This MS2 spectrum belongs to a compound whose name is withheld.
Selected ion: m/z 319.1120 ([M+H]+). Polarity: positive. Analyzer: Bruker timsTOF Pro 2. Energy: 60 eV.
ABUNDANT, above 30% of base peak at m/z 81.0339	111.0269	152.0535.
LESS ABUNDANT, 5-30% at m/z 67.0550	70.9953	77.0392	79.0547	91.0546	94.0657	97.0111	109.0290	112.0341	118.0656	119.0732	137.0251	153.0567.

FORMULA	C16H18N2O3S
SMILES	CN(Cc1nc2c(s1)CCCC2)C(=O)c1cc(O)cc(O)c1
